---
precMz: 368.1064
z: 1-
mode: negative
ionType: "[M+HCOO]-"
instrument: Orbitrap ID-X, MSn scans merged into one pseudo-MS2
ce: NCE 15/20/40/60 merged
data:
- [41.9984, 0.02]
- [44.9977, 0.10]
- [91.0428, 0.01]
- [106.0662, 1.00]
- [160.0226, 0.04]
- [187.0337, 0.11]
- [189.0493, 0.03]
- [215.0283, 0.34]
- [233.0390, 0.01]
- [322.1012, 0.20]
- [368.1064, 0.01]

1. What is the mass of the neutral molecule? 323.1092
2. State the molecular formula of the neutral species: C18H17N3OS
3. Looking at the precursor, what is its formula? C19H18N3O3S-
4. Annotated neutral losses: CH2O2 (formic acid from the adduct) to 322.1012
5. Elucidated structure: Cc1cccc(NC(=O)NCc2cncc(-c3ccsc3)c2)c1
